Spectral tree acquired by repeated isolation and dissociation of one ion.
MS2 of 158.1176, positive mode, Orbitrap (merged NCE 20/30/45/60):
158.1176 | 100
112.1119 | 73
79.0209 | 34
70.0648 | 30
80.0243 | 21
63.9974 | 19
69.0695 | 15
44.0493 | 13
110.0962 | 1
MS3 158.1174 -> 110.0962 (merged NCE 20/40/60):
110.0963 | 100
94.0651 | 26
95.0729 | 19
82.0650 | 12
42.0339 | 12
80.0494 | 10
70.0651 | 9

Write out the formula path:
C8H16NO2+ -(CH4O2)-> C7H12N+
Question: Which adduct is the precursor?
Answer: [M+H]+
Question: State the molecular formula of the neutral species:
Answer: C8H15NO2
Question: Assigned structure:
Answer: CC1CCN(CC(=O)O)CC1
